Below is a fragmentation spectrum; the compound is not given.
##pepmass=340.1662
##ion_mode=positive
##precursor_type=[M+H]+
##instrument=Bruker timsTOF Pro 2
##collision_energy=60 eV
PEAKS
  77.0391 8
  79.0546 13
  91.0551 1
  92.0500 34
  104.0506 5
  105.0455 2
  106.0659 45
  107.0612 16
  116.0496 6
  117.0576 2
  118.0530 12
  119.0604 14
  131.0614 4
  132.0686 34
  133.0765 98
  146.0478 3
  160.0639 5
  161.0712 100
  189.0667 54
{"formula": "C19H21N3O3", "rdbe": "11", "name": "1-methyl-3-oxo-N-(1-phenoxypropan-2-yl)-1,2,3,4-tetrahydroquinoxaline-6-carboxamide", "smiles": "CC(COc1ccccc1)NC(=O)c1ccc2c(c1)NC(=O)CN2C"}
